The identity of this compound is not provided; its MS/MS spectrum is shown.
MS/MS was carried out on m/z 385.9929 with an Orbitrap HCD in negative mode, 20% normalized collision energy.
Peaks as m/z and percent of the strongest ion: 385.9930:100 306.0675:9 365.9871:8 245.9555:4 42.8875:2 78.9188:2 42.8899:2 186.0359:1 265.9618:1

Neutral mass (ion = [M-H]-): 385.9929 + 1.0073 = 387.0002 Da.
The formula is C17H11BrFN3O2 (-4.4 ppm, RDBE 13).
Given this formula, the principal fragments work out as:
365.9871 C17H9BrN3O2-, loss of hydrogen fluoride (FH)
306.0675 C17H9FN3O2-, loss of hydrogen bromide (BrH)
245.9555 C11H5BrNO-, loss of C6H5FN2O
Portions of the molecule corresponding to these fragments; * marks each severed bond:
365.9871 *c1cccc(Br)c1C(=O)c1c[nH]c(C(=O)Nc2cccnc2)c1
306.0675 *c1cccc(F)c1C(=O)c1c[nH]c(C(=O)Nc2cccnc2)c1
245.9555 *c1cc(C(=O)c2c(*)cccc2Br)c[nH]1
Annotated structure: ERK5-IN-2 (C17H11BrFN3O2), O=C(Nc1cccnc1)c1cc(C(=O)c2c(F)cccc2Br)c[nH]1
